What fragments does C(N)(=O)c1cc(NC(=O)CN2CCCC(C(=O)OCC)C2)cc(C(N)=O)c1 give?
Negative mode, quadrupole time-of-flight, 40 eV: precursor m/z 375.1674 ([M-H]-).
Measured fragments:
329.1264	15.7%
329.1175	3.6%
235.0838	81.7%
204.0402	23.5%
178.0619	100.0%
150.0532	3.3%
Ion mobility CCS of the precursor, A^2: 199.1
